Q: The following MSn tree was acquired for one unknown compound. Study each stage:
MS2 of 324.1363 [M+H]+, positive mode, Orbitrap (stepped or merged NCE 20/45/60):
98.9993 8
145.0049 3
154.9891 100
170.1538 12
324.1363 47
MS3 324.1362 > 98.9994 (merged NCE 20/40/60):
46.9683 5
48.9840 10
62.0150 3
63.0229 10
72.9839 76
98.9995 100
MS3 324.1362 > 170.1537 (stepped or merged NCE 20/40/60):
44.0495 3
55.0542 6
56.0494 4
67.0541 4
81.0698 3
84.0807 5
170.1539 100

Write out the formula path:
C17H23ClNO3+ -(C12H19NO3)-> C5H4Cl+
C17H23ClNO3+ -(C7H3ClO2)-> C10H20NO+
{"formula": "C17H22ClNO3", "smiles": "O=C(c1ccc(O)c(Cl)c1)N1CCC(C2CCOCC2)CC1"}
